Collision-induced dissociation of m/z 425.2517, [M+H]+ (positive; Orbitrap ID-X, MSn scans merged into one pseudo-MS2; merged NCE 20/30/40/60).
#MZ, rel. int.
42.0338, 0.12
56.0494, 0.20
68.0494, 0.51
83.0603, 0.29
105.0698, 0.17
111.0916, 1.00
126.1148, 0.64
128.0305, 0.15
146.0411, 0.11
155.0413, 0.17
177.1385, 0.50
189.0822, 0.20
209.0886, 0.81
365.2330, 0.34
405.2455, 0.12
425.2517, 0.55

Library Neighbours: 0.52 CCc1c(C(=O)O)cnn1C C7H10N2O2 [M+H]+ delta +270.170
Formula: C22H31F3N4O
Precursor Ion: C22H32F3N4O+
Smiles: O(CC#CCN1CCN(C(C)C)CC1)C1CCN(c2ccc(C(F)(F)F)nc2)CC1
